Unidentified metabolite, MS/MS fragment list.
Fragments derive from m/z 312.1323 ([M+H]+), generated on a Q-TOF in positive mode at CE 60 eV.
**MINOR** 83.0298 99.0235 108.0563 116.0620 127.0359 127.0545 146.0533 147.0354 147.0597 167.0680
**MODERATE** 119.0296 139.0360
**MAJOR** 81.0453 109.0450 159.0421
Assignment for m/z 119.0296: C8H4F+
So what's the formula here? C15H16F3N3O
Identify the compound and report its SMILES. CC(Cc1ccc(C(F)(F)F)cc1)NC(=O)Cc1ncc[nH]1
